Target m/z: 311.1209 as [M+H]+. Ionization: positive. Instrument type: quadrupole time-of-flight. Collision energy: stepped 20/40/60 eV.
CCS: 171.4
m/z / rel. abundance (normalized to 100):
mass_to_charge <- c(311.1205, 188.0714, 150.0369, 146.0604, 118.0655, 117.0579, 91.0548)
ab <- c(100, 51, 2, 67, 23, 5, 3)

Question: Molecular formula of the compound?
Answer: C15H16F2N2O3
Question: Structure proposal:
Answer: CC(=O)N1CCc2cc(C(=O)N3CC(OC(F)F)C3)ccc21
